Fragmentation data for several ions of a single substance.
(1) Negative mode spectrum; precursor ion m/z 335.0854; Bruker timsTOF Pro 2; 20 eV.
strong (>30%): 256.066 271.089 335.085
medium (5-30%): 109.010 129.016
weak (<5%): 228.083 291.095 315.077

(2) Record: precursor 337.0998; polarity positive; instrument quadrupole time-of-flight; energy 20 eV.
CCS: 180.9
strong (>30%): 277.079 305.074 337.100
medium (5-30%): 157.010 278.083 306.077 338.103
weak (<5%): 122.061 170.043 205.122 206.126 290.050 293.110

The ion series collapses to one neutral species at 336.0927 from 335.0854 as [M-H]-; 336.0925 from 337.0998 as [M+H]+.
Top-ranked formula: C16H14F2N2O4
Assign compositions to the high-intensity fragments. from the [M+H]+ precursor, 305.074 C15H11F2N2O3+; 277.079 C14H11F2N2O2+; 157.010 C7H3F2O2+
Proper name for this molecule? methyl N-[4-(2,6-difluoro-3-hydroxybenzamido)phenyl]-N-methylcarbamate
Which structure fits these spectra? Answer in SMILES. c1(F)c(O)ccc(F)c1C(=O)Nc1ccc(N(C)C(=O)OC)cc1
